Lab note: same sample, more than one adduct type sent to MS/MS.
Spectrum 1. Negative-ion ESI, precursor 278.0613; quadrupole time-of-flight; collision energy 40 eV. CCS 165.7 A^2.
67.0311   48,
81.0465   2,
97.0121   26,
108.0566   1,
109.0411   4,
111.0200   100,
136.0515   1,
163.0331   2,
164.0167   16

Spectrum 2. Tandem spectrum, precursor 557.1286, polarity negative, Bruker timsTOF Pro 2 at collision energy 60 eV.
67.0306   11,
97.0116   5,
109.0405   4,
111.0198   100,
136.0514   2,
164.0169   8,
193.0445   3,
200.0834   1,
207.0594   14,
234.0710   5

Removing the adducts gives 279.0686 from 278.0613 as [M-H]-; 279.0679 from 557.1286 as [2M-H]-.
Question: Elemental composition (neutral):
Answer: C12H13N3O3S
Question: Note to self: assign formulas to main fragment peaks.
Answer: from the [2M-H]- precursor, 234.0710 C11H12N3OS-, 111.0198 C4H3N2O2-, 109.0405 C5H5N2O-, 97.0116 C5H5S-, 67.0306 C3H3N2-
Question: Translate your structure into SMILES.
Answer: Cc1csc(C(=O)NCCn2cnc(C(=O)O)c2)c1
